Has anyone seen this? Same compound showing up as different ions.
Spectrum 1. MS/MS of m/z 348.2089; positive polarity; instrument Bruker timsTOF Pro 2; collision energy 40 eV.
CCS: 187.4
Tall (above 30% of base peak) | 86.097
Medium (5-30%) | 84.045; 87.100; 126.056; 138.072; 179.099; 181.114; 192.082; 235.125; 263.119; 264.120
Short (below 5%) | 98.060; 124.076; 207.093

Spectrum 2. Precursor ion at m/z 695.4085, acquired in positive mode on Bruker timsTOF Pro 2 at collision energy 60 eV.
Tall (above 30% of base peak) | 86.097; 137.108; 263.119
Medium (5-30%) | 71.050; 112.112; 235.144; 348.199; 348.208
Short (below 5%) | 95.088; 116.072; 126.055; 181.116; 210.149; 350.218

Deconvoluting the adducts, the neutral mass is 347.2016 from 348.2089 as [M+H]+; 347.2006 from 695.4085 as [2M+H]+.
Formula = C19H26FN3O2
Fragments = from the [2M+H]+ precursor, 348.208 C19H27FN3O2+, 263.119 C14H16FN2O2+, 235.144 C13H19N2O2+, 112.112 C7H14N+, 86.097 C5H12N+
Smiles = C1C(=O)N(CC(C)C)CC1C(=O)N1CCN(c2ccccc2F)CC1
Name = 4-[4-(2-fluorophenyl)piperazine-1-carbonyl]-1-(2-methylpropyl)pyrrolidin-2-one
